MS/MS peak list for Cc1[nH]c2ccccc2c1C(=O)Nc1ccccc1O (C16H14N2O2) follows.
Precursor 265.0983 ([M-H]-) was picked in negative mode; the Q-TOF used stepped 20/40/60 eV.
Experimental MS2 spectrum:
strong (>30%): 130.066 [C9H8N-] 134.025 [C7H4NO2-]
medium (5-30%): 108.046 [C6H6NO-] 129.059 [C9H7N-]
weak (<5%): 107.039 [C6H5NO-]
